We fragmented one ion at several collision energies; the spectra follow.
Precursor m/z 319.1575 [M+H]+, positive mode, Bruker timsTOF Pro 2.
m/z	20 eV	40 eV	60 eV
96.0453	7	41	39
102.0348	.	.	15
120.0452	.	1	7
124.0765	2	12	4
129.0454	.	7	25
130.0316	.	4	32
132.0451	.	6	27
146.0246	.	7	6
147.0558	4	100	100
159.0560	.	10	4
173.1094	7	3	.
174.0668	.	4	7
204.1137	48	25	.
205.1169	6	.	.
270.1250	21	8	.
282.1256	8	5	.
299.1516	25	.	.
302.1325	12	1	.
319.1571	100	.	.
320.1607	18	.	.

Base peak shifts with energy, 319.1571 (C16H20FN4O2+) first, then 147.0558 (C8H7N2O+) at the top of the ramp.
{"fragments": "302.1325 C16H17FN3O2+; 299.1516 C16H19N4O2+; 270.1250 C15H16N3O2+; 147.0558 C8H7N2O+; 129.0454 C5H6FN2O+; 102.0348 C4H5FNO+", "formula": "C16H19FN4O2", "smiles": "CCN(Cc1nc2ccccc2c(=O)[nH]1)C(=O)C1(F)CCNC1"}
